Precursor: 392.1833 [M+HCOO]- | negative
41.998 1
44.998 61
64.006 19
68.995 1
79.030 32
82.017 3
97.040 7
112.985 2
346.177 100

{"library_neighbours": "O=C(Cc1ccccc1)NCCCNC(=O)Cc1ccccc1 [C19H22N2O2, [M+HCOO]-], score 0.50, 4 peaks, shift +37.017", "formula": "C18H25N3O4", "fragments": "346.177 C18H24N3O4-; 97.040 C4H5N2O-; 82.017 C3H2N2O-; 79.030 C4H3N2-; 64.006 C3N2-", "smiles": "CCCCOc1ccc(C(C)NC(=O)c2cc(=O)[nH]n2C)cc1OC", "instrument": "Orbitrap ID-X", "collision_energy": "NCE 15/20/60 merged"}
